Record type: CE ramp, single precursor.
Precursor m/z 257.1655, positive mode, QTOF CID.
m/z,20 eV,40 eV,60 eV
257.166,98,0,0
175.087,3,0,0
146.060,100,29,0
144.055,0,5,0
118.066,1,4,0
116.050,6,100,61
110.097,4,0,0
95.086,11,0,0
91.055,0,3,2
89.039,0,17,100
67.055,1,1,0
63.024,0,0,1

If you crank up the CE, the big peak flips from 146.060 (C9H8NO+) to 89.039 (C7H5+).
ADDUCT	[M+H]+
FRAGMENTS	146.060 C9H8NO+, 116.050 C8H6N+, 95.086 C7H11+, 89.039 C7H5+
FORMULA	C16H20N2O
SMILES	COc1cc(C#N)ccc1CN1CCCC1C1CC1
